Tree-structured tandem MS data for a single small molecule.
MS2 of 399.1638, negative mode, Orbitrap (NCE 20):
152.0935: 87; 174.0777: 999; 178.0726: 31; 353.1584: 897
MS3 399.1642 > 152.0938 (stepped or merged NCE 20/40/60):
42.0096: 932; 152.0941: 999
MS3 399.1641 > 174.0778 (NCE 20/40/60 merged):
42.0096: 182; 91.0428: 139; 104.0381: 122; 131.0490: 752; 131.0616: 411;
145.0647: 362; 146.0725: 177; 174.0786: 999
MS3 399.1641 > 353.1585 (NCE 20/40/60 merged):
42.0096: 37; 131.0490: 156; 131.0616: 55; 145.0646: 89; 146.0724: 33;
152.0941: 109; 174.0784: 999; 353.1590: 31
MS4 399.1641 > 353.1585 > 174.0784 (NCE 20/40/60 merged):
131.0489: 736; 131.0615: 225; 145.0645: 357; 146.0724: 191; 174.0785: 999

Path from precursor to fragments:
C16H19N10O3- -(C10H9N5O3)-> C6H10N5-
C16H19N10O3- -(C8H11N5O3)-> C8H8N5-
C16H19N10O3- -(CH2O2)-> C15H17N10O- -(C7H9N5O)-> C8H8N5-
1. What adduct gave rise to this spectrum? [M+HCOO]-
2. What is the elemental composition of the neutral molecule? C15H18N10O
3. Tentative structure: Cc1nnnn1-c1cccc(NC(=O)NC2CCc3nnnn3CC2)c1
